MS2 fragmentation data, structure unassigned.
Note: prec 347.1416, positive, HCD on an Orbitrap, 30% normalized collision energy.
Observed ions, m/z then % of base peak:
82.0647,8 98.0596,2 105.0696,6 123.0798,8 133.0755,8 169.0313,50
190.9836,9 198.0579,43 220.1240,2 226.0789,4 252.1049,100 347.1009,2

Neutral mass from [M+H]+: 347.1416 - 1.0073 = 346.1343 Da.
The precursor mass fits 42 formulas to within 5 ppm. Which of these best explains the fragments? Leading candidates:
C18H22N2O3S -2.3 ppm, 95%
C16H16F2N6O -3.0 ppm, 96%
C18H19FN2O4 +4.2 ppm, 96%
C11H22N8OS2 -4.3 ppm, 96%
Coverage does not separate C18H22N2O3S from C16H16F2N6O; the formula is C18H22N2O3S (-2.3 ppm, RDBE 9).
Annotated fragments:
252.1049 C13H18NO2S+, loss of C5H5NO
198.0579 C9H12NO2S+, loss of C9H11NO
169.0313 C8H9O2S+, loss of C10H14N2O
133.0755 C8H9N2+, loss of C10H14O3S
82.0647 C5H8N+, loss of C13H15NO3S
Substructure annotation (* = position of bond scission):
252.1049 *C1CCCN(S(=O)(=O)c2ccc(C)cc2C)C1
169.0313 *S(=O)(=O)c1ccc(C)cc1C
82.0647 *C1CCCN(*)C1
Solution: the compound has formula C18H22N2O3S and SMILES Cc1ccc(S(=O)(=O)N2CCCC(Oc3ccncc3)C2)c(C)c1.
